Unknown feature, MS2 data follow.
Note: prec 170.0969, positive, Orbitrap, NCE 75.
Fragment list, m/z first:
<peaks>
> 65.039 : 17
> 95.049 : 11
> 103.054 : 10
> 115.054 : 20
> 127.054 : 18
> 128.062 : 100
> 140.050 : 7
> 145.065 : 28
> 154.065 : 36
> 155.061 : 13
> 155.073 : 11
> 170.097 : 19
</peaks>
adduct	[M]+
formula	C12H12N+
smiles	c1cc(-c2ccccc2)cc[n+]1C
name	Cyperquat
